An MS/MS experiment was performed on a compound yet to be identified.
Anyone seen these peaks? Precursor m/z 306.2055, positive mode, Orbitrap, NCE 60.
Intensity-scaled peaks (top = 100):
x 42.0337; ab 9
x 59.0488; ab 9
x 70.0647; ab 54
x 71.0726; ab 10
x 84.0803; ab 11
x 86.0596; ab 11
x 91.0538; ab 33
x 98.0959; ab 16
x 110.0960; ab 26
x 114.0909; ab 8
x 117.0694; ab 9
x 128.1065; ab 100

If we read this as [M+H]+, the neutral should be 306.2055 - 1.0073 = 305.1982 Da.
Against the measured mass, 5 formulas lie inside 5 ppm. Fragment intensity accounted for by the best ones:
C13H28ClN5O 0.0 ppm, 86%
C12H28N5O2P +0.5 ppm, 86%
C16H29F2NS -2.1 ppm, 43%
C11H24FN7O2 +2.2 ppm, 86%
C18H27NO3 -2.9 ppm, 100%
C18H27NO3 was retained as the molecular formula: -2.9 ppm, RDBE 6, best fragment agreement.
Identify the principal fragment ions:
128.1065 C7H14NO+, loss of C11H14O2
110.0960 C7H12N+, loss of C11H16O3
98.0959 C6H12N+, loss of C12H16O3
91.0538 C7H7+, loss of C11H21NO3; benzyl/tropylium
70.0647 C4H8N+, loss of C14H20O3
Possible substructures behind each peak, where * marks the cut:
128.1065 *CN1CC(C)OC(C)C1
91.0538 *Cc1ccccc1*
These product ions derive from C=CCc1ccccc1OCC(O)CN1CC(C)OC(C)C1, molecular formula C18H27NO3.
